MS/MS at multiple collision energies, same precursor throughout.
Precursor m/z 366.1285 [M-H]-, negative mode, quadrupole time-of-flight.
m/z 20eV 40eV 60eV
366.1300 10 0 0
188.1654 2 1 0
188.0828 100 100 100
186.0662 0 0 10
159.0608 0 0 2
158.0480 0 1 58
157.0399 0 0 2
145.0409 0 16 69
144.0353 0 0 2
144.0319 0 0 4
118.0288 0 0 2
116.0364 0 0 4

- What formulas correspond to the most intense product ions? 188.0828 C10H10N3O-; 158.0480 C9H6N2O-; 145.0409 C8H5N2O-
- Molecular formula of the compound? C20H21N3O2S
- Annotated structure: CN(Cc1nc2ccccc2c(=O)[nH]1)C(=O)CSCCc1ccccc1
- Proper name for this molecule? N-methyl-N-[(4-oxo-3,4-dihydroquinazolin-2-yl)methyl]-2-[(2-phenylethyl)sulfanyl]acetamide
